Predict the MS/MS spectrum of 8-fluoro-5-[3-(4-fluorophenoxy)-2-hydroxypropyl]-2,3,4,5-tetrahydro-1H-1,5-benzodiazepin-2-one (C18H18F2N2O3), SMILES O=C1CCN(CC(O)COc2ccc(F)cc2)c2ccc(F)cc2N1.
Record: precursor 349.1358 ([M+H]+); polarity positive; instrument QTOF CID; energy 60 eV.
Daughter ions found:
m/z=95.0301 intensity=24
m/z=110.0409 intensity=24
m/z=112.0565 intensity=22
m/z=124.0566 intensity=15
m/z=125.0536 intensity=19
m/z=137.0515 intensity=100
m/z=148.0566 intensity=13
m/z=149.0520 intensity=28
m/z=150.0590 intensity=15
m/z=151.0669 intensity=62
m/z=153.0832 intensity=15
m/z=177.0828 intensity=32
